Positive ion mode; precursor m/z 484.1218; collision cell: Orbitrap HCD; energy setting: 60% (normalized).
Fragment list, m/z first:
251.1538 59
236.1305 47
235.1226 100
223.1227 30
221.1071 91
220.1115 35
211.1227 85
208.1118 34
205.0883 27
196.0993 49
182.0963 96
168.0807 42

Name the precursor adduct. [M+H]+. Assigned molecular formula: C24H26BrN3O3. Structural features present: ester; methoxy; tertiary amine; benzene ring; pyridine; indole; piperidine. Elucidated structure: COC12CC(COC(=O)c3cncc(Br)c3)CN(C)C1Cc1cn(C)c3cccc2c13. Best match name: nicergoline.
